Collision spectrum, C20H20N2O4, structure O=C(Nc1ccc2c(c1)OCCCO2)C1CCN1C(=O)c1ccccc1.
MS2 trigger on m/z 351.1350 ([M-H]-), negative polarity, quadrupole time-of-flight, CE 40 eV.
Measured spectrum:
mz_values = [107.038,120.045,133.053,133.068,134.025,134.062,142.066,147.032,148.040,159.032,160.040,160.077,161.047,162.055,174.056,187.064,188.071,190.050,200.072,218.082]
intensity_values = [6,13,11,7,18,17,30,5,6,11,15,22,23,25,100,6,54,19,19,47]
ann = ["C6H5NO-","C7H6NO-","","C9H9O-","C7H4NO2-","C8H8NO-","C10H8N-","C8H5NO2-","C8H6NO2-","C9H5NO2-","C9H6NO2-","C10H10NO-","C9H7NO2-","C9H8NO2-","C10H8NO2-","C11H9NO2-","C11H10NO2-","C10H8NO3-","C12H10NO2-","C12H12NO3-"]
